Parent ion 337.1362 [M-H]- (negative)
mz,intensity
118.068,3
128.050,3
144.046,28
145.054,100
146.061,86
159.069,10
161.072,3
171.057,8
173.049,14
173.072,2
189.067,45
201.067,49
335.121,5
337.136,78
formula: C20H19FN2O2
smiles: O=C1CCc2cc(C(=O)NCC3(c4ccc(F)cc4)CC3)ccc2N1
instrument: Bruker timsTOF Pro 2
collision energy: 40 eV
ccs: 191.7
